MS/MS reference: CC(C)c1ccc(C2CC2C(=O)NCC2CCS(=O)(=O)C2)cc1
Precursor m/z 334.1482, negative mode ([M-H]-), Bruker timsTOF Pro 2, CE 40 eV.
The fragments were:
270.182 7
268.172 24
202.133 4
202.127 4
202.122 10
159.119 11
147.083 3
63.963 100
CCS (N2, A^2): 193.9
